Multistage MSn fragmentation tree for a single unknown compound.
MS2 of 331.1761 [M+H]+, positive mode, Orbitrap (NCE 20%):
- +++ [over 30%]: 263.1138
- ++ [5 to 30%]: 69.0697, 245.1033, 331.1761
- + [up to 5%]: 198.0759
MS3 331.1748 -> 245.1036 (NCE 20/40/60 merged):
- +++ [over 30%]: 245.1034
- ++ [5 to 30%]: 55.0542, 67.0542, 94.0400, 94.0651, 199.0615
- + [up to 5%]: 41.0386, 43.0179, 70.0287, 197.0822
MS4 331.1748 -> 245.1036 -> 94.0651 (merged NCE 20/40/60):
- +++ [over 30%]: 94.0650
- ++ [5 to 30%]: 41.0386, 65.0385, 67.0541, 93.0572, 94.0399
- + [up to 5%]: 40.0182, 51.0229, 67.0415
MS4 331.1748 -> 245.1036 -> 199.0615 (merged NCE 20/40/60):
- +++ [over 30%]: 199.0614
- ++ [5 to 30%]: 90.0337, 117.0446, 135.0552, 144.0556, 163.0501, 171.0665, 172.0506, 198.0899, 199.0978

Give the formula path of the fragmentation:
C17H23N4O3+ -(C5H10O)-> C12H13N4O2+ -(C6H5N3O2)-> C6H8N+
C17H23N4O3+ -(C5H10O)-> C12H13N4O2+ -(C2H6O)-> C10H7N4O+
Based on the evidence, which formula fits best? C17H22N4O3. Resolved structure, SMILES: CC(C1CC1)n1nccc1NC(=O)c1coc(C2CCOCC2)n1.
